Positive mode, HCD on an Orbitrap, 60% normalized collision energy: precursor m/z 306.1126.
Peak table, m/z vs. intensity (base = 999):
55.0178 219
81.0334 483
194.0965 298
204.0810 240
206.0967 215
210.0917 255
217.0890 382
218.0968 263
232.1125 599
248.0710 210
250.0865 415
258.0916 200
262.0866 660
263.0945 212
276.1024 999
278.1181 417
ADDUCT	[M+H]+
NEUTRAL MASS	305.1052
FRAGMENTS	276.1024 C18H14NO2+; 262.0866 C17H12NO2+; 232.1125 C17H14N+
NEUTRAL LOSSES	CH2O (formaldehyde) to 276.1024
FORMULA	C19H15NO3
GROUPS	carboxylic acid, benzene ring, pyridine, furan
SMILES	O=C(O)c1c2c(nc3ccccc13)C(=Cc1ccco1)CCC2
